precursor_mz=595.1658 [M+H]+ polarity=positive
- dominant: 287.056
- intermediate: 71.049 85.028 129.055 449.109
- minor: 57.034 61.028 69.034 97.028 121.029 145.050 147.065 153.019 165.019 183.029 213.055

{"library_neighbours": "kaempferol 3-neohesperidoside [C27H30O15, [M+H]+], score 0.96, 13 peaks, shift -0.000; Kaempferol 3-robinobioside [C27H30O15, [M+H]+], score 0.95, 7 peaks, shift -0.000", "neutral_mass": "594.1585", "candidate_formulas": "C27H30O15 (+0.1 ppm), C28H33F2N2O4PS2 (-0.4 ppm), C20H35ClF3N6O3PS2 (-0.9 ppm), C19H38Cl2F2N2O10S (-1.2 ppm), C19H32ClF5N2O11 (-5.0 ppm); 453 CHNOPSFCl formulas within 5 ppm", "formula": "C27H30O15", "fragments": "449.109 C21H21O11+; 287.056 C15H11O6+; 85.028 C4H5O2+", "neutral_losses": "C6H10O4 (an anhydro-deoxyhexose) to 449.109", "diagnostic_ions": "153.019 = flavonoid A-ring RDA ion (1,3A+)", "np_class": "Shikimates and Phenylpropanoids > Flavonoids > Flavonols", "groups": "phenol; alcohol; glycoside; benzene ring", "smiles": "C1(O)C(C)OC(OC2C(O)C(CO)OC(Oc3c(-c4ccc(O)cc4)oc4cc(O)cc(O)c4c3=O)C2O)C(O)C1O", "name": "3''-O-L-Rhamnopyranosylastragalin", "reported_from": "Peltophorum pterocarpum, Justicia laevilinguis, Justicia comata, Blepharis integrifolia", "instrument": "Orbitrap ID-X", "collision_energy": "stepped or merged NCE 15/20/60"}
